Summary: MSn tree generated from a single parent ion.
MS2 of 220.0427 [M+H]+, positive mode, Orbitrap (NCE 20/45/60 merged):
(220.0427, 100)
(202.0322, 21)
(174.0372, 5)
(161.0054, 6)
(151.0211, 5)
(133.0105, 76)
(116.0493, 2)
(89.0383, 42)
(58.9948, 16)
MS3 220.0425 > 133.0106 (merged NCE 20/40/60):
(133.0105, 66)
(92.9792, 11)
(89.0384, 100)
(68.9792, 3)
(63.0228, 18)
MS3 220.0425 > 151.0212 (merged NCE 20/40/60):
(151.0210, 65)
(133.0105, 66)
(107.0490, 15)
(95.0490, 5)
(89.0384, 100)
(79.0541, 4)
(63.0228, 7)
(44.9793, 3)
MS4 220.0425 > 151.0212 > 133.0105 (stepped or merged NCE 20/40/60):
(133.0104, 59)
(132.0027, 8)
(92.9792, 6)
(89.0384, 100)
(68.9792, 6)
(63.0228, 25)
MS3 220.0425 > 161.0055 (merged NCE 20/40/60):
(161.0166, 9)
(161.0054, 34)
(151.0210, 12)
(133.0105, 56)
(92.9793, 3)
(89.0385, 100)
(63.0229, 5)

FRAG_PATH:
C11H10NO2S+ -(C2H5NO)-> C9H5OS+
Q: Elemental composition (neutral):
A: C11H9NO2S
Q: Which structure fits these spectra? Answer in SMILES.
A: Cc1nc(C(=O)O)c(-c2ccccc2)s1
